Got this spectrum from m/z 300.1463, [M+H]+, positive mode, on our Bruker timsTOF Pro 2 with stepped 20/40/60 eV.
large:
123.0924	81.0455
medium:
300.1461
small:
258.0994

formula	C15H17N5O2
smiles	CC(C)n1ccc(Cn2c(=O)c(C#N)cn(C3CC3)c2=O)n1
